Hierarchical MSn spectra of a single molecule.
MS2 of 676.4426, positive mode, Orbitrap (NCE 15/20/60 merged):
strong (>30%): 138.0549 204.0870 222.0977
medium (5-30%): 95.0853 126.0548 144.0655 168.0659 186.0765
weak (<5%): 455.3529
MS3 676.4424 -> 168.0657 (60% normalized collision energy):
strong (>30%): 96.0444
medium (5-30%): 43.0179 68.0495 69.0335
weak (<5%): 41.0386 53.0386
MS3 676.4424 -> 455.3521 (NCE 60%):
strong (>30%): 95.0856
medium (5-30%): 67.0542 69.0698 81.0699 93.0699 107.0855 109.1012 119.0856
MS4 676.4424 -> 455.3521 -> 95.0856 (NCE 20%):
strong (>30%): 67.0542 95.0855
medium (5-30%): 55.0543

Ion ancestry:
C38H62NO9+ -(C30H52O6)-> C8H10NO3+
C38H62NO9+ -(C8H15NO6)-> C30H47O3+ -(C23H36O3)-> C7H11+
ADDUCT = [M+H]+
FORMULA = C38H61NO9
NP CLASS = Terpenoids > Triterpenoids > Oleanane triterpenoids
SMILES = CC(=O)NC1C(OC2CCC3(C)C(CCC4(C)C3CC=C3C5CC(C)(C)CCC5(C(=O)O)C(O)CC34C)C2(C)C)OC(CO)C(O)C1O
